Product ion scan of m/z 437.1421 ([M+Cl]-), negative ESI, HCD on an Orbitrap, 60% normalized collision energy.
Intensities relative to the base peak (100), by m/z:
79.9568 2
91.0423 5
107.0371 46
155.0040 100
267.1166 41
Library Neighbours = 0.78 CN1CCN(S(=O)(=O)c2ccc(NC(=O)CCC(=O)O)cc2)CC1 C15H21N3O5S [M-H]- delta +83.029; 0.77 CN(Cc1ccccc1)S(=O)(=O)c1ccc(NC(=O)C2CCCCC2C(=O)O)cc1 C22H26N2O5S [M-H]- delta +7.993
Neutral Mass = 402.1726
Formula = C20H26N4O3S
Rdbe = 10
Smiles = N1(S(=O)(=O)c2ccc(NC(=O)NCc3cccnc3)cc2)CC(C)CC(C)C1
